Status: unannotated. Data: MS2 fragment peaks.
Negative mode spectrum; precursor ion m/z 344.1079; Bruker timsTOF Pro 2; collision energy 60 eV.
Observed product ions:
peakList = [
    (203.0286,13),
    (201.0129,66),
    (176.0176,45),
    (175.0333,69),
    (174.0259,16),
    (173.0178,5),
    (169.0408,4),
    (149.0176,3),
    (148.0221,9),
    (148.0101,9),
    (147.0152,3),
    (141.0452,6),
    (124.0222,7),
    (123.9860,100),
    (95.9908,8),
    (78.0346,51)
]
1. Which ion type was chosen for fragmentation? [M-H]-
2. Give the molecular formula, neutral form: C17H19N3O3S
3. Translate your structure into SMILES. O=C(Nc1ccsc1C(=O)NC1CCCCC1O)c1ccncc1
